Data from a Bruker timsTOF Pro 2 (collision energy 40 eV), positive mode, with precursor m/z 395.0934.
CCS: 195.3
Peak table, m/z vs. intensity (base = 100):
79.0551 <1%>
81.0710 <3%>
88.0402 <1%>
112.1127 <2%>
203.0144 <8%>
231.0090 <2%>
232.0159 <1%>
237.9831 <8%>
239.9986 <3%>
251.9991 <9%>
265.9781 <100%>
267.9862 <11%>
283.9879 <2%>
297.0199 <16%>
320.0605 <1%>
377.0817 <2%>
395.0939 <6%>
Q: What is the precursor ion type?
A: [M+H]+
Q: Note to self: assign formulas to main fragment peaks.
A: 297.0199 C13H11Cl2N2O2+, 265.9781 C12H6Cl2NO2+, 237.9831 C11H6Cl2NO+, 81.0710 C6H9+
Q: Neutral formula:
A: C19H20Cl2N2O3
Q: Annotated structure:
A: CN(CC1(O)CCCC1)C(=O)c1ccc(Oc2cccc(Cl)c2Cl)nc1
